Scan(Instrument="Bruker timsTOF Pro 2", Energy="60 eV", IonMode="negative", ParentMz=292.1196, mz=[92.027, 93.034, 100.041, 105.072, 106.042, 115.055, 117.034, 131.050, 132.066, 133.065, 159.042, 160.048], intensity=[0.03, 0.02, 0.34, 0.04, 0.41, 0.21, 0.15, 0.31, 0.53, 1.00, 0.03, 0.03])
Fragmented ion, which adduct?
[M-H]-
Proposed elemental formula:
C15H19NO5
Structure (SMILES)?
O=C(NC(CCOC)C(=O)O)C1CCOc2ccccc21
